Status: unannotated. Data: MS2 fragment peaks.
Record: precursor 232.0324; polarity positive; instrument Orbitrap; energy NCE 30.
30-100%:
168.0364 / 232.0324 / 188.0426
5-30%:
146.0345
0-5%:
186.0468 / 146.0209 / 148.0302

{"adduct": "[M+H]+", "formula": "C8H4F3N3O2", "smiles": "O=C(O)c1nnc2c(C(F)(F)F)cccn12"}
